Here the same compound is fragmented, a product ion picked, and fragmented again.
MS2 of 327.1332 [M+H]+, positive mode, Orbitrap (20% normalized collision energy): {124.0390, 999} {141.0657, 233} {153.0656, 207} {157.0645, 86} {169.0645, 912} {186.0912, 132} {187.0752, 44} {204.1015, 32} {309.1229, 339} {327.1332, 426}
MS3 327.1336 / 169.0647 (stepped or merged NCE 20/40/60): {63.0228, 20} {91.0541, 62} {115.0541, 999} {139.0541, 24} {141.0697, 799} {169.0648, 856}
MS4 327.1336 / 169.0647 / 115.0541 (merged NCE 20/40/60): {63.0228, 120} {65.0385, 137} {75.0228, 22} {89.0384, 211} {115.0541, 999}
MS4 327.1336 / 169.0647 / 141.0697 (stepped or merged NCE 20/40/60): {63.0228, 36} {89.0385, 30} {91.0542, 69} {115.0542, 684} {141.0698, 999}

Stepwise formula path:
C18H19N2O4+, minus C6H10N2O3 gives C12H9O+, minus C3H2O gives C9H7+
C18H19N2O4+, minus C6H10N2O3 gives C12H9O+, minus CO gives C11H9+
FORMULA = C18H18N2O4
SMILES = Cc1noc(C)c1C(=O)N1CCC2(CC1)OC(=O)c1ccccc12
